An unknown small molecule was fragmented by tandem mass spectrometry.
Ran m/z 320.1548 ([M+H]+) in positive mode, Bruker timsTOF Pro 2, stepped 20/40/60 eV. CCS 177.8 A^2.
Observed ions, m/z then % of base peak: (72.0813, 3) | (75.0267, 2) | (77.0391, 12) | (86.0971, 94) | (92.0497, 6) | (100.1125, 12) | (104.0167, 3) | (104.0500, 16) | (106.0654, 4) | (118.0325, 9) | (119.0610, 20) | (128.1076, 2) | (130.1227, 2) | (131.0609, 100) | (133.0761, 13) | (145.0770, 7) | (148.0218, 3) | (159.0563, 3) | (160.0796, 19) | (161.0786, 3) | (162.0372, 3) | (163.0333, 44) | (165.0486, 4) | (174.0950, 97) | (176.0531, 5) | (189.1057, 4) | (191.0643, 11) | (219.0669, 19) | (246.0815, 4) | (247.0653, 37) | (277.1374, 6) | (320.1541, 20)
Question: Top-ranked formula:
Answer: C15H21N5OS
Question: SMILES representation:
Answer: CC(C)CNC(=O)C(C)SCc1nnnn1-c1ccccc1
Question: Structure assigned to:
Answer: N-(2-methylpropyl)-2-{[(1-phenyl-1H-1,2,3,4-tetrazol-5-yl)methyl]sulfanyl}propanamide
